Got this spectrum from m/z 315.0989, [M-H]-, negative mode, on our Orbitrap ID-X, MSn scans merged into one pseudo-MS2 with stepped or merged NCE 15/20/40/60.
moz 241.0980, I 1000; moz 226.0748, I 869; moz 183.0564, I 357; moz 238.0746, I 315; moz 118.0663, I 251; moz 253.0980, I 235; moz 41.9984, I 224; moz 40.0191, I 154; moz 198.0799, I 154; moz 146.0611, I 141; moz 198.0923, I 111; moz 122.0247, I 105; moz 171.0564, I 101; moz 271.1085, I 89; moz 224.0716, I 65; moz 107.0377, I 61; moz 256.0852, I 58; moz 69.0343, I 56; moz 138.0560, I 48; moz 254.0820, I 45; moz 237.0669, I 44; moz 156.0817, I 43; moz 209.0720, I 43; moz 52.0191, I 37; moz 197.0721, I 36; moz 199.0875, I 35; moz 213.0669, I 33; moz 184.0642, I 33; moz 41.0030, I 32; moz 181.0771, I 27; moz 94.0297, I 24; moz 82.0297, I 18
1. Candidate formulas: C22H14F2 (-0.6 ppm), C12H12F4N6 (+0.7 ppm), C16H16N2O5 (+0.8 ppm), C17H12N6O (-3.4 ppm), C10H17N6O4P (+4.1 ppm); 30 CHNOPSFCl formulas within 5 ppm
2. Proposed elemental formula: C16H16N2O5
3. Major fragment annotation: 241.0980 C14H13N2O2-; 226.0748 C13H10N2O2-; 183.0564 C11H7N2O-
4. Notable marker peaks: 41.9984 = cyanate
5. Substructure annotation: carboxylic acid, amide, benzene ring
6. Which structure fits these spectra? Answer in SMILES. c1(C(C)(NC(=O)c2noc3c2COCC3)C(=O)O)ccccc1
